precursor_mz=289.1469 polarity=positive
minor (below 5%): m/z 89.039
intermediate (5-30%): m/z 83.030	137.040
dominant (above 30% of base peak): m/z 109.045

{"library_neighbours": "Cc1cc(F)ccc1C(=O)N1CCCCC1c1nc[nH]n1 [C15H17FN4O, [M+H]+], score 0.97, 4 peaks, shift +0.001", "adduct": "[M+H]+", "neutral_mass": "288.1386", "candidate_formulas": "C15H17FN4O (+3.4 ppm), C10H23F2N2O3P (-6.3 ppm), C12H23F3O2S (+8.8 ppm), C10H20N6O2S (+9.6 ppm); 22 CHNOPSFCl formulas within 10 ppm", "formula": "C15H17FN4O", "fragments": "137.040 C8H6FO+; 109.045 C7H6F+", "diagnostic_ions": "109.045 = fluorobenzyl", "smiles": "Cc1cc(F)ccc1C(=O)NCc1nnc(C)n1C1CC1", "instrument": "Bruker timsTOF Pro 2", "collision_energy": "60 eV"}
